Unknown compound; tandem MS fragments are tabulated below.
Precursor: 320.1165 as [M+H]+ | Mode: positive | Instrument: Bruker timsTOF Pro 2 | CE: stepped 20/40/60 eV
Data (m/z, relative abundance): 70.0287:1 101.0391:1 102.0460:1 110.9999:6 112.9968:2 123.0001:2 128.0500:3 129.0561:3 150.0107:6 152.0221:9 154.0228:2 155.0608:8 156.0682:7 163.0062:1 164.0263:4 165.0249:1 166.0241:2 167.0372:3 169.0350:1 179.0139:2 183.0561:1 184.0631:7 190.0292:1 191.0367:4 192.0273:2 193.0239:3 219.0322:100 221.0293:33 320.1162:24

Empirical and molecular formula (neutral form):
C16H18ClN3O2
In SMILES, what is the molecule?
Cc1c(C(=O)N2CCOCC2C)cnn1-c1ccc(Cl)cc1
